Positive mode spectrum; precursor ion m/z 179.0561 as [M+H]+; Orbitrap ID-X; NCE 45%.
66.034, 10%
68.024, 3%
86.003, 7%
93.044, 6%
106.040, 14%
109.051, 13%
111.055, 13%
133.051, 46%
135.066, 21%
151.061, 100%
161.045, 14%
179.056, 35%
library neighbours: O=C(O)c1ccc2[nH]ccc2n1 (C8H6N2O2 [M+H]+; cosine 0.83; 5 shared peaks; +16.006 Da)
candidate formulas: C7H14OS2 (+1.2 ppm), C7H6N4O2 (-1.4 ppm)
formula: C7H6N4O2
fragments: 161.045 C7H5N4O+, 151.061 C6H7N4O+, 135.066 C6H7N4+, 133.051 C6H5N4+
rdbe: 7
smiles: Cc1nc2ncnn2cc1C(=O)O
